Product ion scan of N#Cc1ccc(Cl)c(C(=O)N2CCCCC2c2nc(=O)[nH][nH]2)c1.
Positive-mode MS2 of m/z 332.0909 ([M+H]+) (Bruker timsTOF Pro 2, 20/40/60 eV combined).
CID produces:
# LARGE
163.9901 [C8H3ClNO+], 332.0909 [C15H15ClN5O2+], 135.9954 [C7H3ClN+]
# MEDIUM
152.0820 [C7H10N3O+], 84.0810 [C5H10N+], 100.0186 [C7H2N+], 247.0631 [C13H12ClN2O+], 233.0479 [C12H10ClN2O+]
# SMALL
70.0653 [C4H8N+], 98.0352 [C3H4N3O+], 124.0510 [C5H6N3O+], 86.0353 [C2H4N3O+], 140.0820 [C6H10N3O+]
